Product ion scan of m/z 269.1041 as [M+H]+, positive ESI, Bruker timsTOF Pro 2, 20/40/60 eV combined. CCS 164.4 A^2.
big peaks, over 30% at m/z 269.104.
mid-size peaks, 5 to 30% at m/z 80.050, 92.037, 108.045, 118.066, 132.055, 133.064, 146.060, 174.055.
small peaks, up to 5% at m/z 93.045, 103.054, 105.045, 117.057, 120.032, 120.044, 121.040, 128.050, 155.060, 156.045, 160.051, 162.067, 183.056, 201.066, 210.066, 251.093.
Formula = C14H12N4O2
Smiles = Cc1nnc2ccc(C(=O)Nc3ccccc3O)cn12
